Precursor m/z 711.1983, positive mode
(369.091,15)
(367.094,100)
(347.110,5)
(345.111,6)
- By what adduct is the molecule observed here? [2M+Na]+
- Formula: C17H17ClN4O2
- Suggested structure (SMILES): c1ccn2c(=O)n(CCC(=O)N(C)Cc3ccc(Cl)cc3)nc2c1
- MS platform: Bruker timsTOF Pro 2
- CE: stepped 20/40/60 eV
- Collision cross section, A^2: 246.6
